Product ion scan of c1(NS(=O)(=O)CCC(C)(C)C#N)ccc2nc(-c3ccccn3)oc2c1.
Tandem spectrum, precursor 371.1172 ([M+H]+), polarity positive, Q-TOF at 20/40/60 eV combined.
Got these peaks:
# m/e;relative abundance
211.0751;100
371.1182;64
184.0637;18
156.0687;9
210.0669;6
182.0719;5
183.0777;4
78.0348;4
155.0611;4
79.0424;3
CCS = 191.4
